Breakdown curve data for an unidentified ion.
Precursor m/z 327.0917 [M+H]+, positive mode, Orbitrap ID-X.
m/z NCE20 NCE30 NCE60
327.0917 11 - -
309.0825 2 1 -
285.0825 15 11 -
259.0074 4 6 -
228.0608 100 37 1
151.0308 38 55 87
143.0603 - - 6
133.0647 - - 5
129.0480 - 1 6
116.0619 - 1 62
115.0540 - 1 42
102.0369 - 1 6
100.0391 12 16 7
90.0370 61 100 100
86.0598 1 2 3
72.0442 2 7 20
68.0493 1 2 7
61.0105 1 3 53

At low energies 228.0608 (C11H15ClNS+) dominates the spectrum; 90.0370 (C3H8NS+) does so at high energies.
1. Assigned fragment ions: 285.0825 C13H18ClN2OS+; 228.0608 C11H15ClNS+; 151.0308 C9H8Cl+; 116.0619 C9H8+; 115.0540 C9H7+; 100.0391 C4H6NO2+; 90.0370 C3H8NS+; 72.0442 C3H6NO+
2. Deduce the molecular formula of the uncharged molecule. C15H19ClN2O2S
3. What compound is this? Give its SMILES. CC(=O)NCC(=O)N1CCSC(c2ccccc2Cl)CC1
